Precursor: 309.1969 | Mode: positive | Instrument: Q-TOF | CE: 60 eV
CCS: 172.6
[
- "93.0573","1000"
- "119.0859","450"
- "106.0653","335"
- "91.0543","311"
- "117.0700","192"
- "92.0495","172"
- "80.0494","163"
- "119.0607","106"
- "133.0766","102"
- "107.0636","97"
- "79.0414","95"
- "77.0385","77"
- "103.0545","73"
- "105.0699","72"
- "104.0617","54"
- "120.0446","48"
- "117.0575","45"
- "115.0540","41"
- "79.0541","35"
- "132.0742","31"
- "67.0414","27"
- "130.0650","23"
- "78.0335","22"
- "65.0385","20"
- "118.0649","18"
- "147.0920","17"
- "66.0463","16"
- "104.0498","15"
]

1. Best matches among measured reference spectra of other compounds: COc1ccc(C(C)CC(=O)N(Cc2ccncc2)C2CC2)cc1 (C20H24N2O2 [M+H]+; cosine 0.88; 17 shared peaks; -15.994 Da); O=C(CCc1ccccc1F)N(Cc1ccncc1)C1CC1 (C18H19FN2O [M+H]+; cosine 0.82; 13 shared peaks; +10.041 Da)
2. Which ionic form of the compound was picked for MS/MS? [M+H]+
3. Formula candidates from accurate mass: C20H24N2O (+2.5 ppm), C12H28N4O3S (+4.6 ppm), C14H26F2N2O3 (-5.0 ppm), C15H30FO3P (-6.6 ppm), C15H24F4N2 (+6.7 ppm); 16 CHNOPSFCl formulas within 10 ppm
4. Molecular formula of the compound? C20H24N2O
5. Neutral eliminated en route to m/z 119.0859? C11H14N2O
6. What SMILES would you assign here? Cc1ccccc1C(C)CC(=O)N(Cc1ccncc1)C1CC1
